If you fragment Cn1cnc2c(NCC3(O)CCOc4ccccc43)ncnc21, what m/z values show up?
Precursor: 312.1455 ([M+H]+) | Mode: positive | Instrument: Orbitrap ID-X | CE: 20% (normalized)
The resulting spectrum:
294.1348	100
150.0773	29
145.0647	8
